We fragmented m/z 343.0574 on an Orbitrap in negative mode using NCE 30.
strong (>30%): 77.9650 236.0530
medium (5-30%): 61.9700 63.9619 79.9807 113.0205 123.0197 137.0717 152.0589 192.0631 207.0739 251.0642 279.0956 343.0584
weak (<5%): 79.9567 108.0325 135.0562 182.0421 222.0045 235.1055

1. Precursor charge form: [M-H]-
2. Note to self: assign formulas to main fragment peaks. 236.0530 C12H8F2NO2-; 152.0589 C7H8N2O2-; 137.0717 C7H9N2O-; 113.0205 C6H3F2-; 77.9650 NO2S-
3. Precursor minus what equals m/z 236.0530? C2H5NO2S
4. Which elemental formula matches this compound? C14H14F2N2O4S
5. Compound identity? 3,5-DIFLUOROBENZYL 2-ETHYL-5-METHYL-2H-1,2,6-THIADIAZINE-4-CARBOXYLATE 1,1-DIOXIDE
6. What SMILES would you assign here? CCN1C=C(C(=O)OCc2cc(F)cc(F)c2)C(C)=NS1(=O)=O
